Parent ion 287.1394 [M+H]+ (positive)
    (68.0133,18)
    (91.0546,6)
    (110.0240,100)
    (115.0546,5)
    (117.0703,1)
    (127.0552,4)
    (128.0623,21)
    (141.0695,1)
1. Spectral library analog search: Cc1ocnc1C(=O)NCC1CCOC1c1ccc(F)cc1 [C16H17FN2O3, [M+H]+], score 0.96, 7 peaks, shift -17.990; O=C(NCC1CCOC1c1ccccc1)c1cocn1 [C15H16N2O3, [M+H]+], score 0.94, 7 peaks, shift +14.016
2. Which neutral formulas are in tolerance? C9H18N8OS (-1.1 ppm), C16H18N2O3 (+1.3 ppm), C12H24ClFO4 (-9.1 ppm), C9H23N2O6P (+9.6 ppm), C14H17F3N2O (+9.9 ppm); 32 CHNOPSFCl formulas within 10 ppm
3. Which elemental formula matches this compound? C16H18N2O3
4. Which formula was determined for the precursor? C16H19N2O3+
5. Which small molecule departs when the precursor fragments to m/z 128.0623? C6H11N2O3
6. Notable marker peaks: 91.0546 = benzyl/tropylium
7. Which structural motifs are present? amide, benzene ring
8. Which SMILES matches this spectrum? Cc1ocnc1C(=O)NCC1CCOC1c1ccccc1
9. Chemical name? 5-methyl-N-{[(2R,3S)-2-phenyloxolan-3-yl]methyl}-1,3-oxazole-4-carboxamide
10. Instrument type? Bruker timsTOF Pro 2
11. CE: 60 eV
12. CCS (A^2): 163.9
